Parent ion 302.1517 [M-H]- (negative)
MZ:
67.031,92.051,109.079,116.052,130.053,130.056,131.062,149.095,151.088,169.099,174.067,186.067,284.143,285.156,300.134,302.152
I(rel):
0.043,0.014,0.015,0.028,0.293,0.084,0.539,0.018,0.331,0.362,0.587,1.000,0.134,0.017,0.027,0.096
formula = C16H21N3O3
precursor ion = C16H20N3O3-
smiles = Cc1ccc(-c2noc(NCC3(CCO)CCOC3)n2)cc1
name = 2-[3-({[3-(4-methylphenyl)-1,2,4-oxadiazol-5-yl]amino}methyl)oxolan-3-yl]ethan-1-ol
instrument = Bruker timsTOF Pro 2
collision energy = 40 eV
ccs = 178.9
